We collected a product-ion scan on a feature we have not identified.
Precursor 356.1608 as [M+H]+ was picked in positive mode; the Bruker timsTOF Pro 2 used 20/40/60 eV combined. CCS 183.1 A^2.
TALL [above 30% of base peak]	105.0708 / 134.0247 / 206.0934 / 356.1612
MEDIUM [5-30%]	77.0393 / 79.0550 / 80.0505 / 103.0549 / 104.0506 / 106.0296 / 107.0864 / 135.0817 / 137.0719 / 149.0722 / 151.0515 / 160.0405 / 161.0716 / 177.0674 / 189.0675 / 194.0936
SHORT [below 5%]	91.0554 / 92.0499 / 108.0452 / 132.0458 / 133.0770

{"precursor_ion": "C19H22N3O4+", "diagnostic_ions": "77.0393 = phenyl", "formula": "C19H21N3O4", "smiles": "C(=O)(COc1ccc(C)c(C)c1)N1CC2CC1C2c1ocnc1C(N)=O"}
